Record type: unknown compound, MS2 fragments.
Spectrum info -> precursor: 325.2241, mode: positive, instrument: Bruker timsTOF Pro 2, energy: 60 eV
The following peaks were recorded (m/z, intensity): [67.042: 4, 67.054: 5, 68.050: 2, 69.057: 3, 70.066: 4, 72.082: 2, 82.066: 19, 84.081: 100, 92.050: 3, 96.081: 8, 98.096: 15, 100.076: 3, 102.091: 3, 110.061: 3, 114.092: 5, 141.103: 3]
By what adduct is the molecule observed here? [M+H]+. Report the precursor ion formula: C16H29N4O3+. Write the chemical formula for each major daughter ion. 98.096 C6H12N+, 96.081 C6H10N+, 84.081 C5H10N+, 82.066 C5H8N+, 67.054 C5H7+. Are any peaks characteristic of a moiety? 70.066 = pyrrolinium (proline/pyrrolidine immonium). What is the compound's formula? C16H28N4O3. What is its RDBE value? 5. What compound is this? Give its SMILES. Cc1noc(C(C)C)c1NC(=O)N1CCC(N(C)CCO)C1C.
